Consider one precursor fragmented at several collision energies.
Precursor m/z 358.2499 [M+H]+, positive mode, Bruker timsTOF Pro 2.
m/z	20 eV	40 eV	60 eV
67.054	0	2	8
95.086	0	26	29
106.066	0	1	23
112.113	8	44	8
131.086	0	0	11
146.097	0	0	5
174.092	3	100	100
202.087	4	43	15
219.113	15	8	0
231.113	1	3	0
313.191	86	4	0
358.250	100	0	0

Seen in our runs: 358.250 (C21H32N3O2+) tops the low-energy scan, 174.092 (C11H12NO+) tops the high-energy scan.
Formula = C21H31N3O2
Smiles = CN(C)C1(CNC(=O)Cc2ccc(N3CCCC3=O)cc2)CCCCC1
